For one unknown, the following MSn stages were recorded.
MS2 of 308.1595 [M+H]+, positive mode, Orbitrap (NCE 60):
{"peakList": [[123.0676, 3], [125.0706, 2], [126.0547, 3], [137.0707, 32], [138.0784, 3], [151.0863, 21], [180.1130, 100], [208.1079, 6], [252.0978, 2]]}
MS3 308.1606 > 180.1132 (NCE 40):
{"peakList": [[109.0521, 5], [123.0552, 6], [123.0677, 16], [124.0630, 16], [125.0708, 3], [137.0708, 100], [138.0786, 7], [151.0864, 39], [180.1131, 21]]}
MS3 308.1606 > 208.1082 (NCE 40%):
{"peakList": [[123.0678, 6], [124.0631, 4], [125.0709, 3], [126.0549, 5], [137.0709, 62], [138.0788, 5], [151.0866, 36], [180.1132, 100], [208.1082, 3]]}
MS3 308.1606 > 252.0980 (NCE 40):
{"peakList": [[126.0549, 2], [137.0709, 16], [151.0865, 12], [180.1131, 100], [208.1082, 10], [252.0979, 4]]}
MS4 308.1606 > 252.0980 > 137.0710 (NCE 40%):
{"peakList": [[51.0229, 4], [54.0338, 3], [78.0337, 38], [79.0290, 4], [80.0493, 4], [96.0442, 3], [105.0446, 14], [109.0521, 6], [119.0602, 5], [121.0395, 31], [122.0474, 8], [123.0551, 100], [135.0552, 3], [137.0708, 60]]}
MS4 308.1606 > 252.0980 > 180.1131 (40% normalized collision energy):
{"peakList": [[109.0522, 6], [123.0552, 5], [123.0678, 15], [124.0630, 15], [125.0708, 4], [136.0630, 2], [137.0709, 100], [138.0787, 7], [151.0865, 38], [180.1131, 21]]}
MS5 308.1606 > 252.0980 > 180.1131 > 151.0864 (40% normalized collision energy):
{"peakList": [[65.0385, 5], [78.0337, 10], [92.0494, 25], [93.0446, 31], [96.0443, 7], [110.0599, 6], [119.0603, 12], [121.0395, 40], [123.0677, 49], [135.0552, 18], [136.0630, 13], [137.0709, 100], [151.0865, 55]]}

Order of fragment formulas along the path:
C15H22N3O4+ -(C6H8O3)-> C9H14N3O+
C15H22N3O4+ -(C5H8O2)-> C10H14N3O2+
C15H22N3O4+ -(C4H8)-> C11H14N3O4+ -(C4H5NO3)-> C7H9N2O+
C15H22N3O4+ -(C4H8)-> C11H14N3O4+ -(C2O3)-> C9H14N3O+ -(CH3N)-> C8H11N2O+
formula	C15H21N3O4
smiles	COc1cc(N2CCN(C(=O)OC(C)(C)C)CC2=O)ccn1
